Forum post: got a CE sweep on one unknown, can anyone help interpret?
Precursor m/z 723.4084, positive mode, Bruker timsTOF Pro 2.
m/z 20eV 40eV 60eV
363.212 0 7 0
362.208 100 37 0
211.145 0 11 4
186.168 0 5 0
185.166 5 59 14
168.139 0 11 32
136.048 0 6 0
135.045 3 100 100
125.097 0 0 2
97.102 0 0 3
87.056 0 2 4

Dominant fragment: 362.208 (C19H28N3O4+) at low energy, 135.045 (C8H7O2+) at high energy.
Question: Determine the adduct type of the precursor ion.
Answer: [2M+H]+
Question: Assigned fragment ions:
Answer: 362.208 C19H28N3O4+, 211.145 C11H19N2O2+, 185.166 C10H21N2O+, 168.139 C10H18NO+, 135.045 C8H7O2+
Question: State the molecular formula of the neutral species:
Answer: C19H27N3O4
Question: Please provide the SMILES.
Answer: O=C(CC1CCCCC1)NCCNC(=O)NCc1ccc2c(c1)OCO2
Question: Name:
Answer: N-[2-({[(1,3-dioxaindan-5-yl)methyl]carbamoyl}amino)ethyl]-2-cyclohexylacetamide
